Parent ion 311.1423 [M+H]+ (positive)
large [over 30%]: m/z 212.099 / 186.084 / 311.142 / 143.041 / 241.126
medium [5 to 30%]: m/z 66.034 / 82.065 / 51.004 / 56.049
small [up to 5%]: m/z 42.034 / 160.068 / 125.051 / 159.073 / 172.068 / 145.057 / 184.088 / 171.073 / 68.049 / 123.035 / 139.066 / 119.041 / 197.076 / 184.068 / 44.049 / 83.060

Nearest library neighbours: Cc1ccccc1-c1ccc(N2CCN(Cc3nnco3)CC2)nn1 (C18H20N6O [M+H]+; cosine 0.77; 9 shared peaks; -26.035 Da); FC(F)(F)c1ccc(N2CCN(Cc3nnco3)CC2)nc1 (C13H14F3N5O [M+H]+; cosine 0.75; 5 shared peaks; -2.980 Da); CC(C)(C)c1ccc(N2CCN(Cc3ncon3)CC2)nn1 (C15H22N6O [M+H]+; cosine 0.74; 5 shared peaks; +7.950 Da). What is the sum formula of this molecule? C13H16F2N6O. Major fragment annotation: 241.126 C11H15F2N4+, 212.099 C10H12F2N3+, 186.084 C8H10F2N3+, 143.041 C6H5F2N2+, 82.065 C5H8N+, 66.034 C4H4N+, 56.049 C3H6N+, 51.004 CHF2+. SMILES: Cc1nc(C(F)F)cc(N2CCN(Cc3ncon3)CC2)n1. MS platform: Orbitrap ID-X, MSn scans merged into one pseudo-MS2. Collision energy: NCE 20/30/40/60 merged.
